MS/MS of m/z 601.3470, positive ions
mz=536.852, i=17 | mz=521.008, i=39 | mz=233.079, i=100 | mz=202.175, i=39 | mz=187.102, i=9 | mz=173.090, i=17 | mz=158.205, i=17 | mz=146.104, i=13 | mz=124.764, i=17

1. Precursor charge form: [2M+Na]+
2. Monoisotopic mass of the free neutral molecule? 289.1790
3. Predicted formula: C16H23N3O2
4. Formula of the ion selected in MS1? C32H46N6NaO4+
5. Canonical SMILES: CC(C)Oc1ncccc1NC(=O)N1CCCC2(CC2)C1
6. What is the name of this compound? N-[2-(propan-2-yloxy)pyridin-3-yl]-5-azaspiro[2.5]octane-5-carboxamide
7. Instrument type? Bruker timsTOF Pro 2
8. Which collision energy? 40 eV
9. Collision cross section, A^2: 239.1
